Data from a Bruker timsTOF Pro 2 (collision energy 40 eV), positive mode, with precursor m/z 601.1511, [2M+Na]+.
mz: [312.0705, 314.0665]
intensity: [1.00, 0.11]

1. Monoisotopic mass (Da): 289.0806
2. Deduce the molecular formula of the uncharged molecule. C12H19NO3S2
3. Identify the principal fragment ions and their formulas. 312.0705 C12H19NNaO3S2+
